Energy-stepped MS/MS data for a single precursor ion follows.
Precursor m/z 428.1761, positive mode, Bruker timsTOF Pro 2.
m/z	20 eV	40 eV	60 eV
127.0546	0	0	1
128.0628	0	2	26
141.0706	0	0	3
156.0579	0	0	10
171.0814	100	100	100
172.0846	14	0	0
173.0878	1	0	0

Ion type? [M+H]+. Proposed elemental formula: C21H25N5O3S. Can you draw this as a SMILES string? COc1ccc2cc(CN(C)C(=O)CSc3nnnn3CC3CCCO3)ccc2c1.
